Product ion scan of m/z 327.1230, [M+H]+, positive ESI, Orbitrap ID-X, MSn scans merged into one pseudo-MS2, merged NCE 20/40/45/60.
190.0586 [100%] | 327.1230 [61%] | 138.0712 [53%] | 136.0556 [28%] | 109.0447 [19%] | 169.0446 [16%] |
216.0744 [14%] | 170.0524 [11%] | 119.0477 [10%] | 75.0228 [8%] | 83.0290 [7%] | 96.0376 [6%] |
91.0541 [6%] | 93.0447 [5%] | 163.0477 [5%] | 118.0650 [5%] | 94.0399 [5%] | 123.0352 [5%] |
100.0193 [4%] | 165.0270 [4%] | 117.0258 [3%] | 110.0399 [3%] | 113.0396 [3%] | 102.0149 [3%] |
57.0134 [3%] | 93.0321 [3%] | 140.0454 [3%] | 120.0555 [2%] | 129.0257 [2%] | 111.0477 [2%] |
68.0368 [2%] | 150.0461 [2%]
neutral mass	326.1155
formula	C15H14F4N4
fragments	190.0586 C7H7F3N3+, 138.0712 C8H9FN+, 136.0556 C8H7FN+
diagnostic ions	109.0447 = fluorobenzyl
rdbe	9
smiles	Fc1ccc(N2CCN(c3nccc(C(F)(F)F)n3)CC2)cc1
